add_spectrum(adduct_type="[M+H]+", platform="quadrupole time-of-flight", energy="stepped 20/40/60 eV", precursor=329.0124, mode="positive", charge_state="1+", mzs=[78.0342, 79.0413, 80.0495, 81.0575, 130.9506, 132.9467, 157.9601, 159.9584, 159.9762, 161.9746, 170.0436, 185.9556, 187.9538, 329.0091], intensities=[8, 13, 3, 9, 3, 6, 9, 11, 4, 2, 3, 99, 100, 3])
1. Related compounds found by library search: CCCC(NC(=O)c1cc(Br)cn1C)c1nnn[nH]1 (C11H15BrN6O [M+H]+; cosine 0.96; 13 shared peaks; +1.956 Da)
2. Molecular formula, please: C10H12BrF3N2O2
3. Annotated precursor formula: C10H13BrF3N2O2+
4. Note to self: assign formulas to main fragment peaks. 159.9762 C5H7BrN+; 157.9601 C5H5BrN+; 81.0575 C5H7N+; 79.0413 C5H5N+; 78.0342 C5H4N+
5. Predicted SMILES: Cn1cc(Br)cc1C(=O)NCCC(O)C(F)(F)F
6. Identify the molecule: 4-bromo-1-methyl-N-(4,4,4-trifluoro-3-hydroxybutyl)-1H-pyrrole-2-carboxamide
